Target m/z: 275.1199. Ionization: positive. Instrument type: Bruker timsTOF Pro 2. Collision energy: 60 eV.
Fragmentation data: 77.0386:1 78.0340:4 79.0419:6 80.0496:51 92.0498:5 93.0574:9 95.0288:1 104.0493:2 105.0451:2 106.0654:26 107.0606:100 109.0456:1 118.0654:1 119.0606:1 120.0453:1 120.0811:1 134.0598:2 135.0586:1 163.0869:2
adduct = [M+H]+
formula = C15H15FN2O2
precursor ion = C15H16FN2O2+
fragments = 107.0606 C6H7N2+; 93.0574 C6H7N+; 92.0498 C6H6N+; 80.0496 C5H6N+; 79.0419 C5H5N+; 78.0340 C5H4N+
smiles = Fc1cccc(OC(C)C(=O)NCc2cccnc2)c1
